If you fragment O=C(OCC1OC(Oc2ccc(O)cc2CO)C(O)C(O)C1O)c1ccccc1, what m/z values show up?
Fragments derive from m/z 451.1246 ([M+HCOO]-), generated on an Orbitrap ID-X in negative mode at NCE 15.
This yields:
strong (>30%): 139.0395 [C7H7O3-] 405.1165 [C20H21O9-]
medium (5-30%): 44.9977 [CHO2-]
weak (<5%): 121.0289 [C7H5O2-] 138.0322 [C7H6O3-] 181.0498 [C9H9O4-] 451.1221
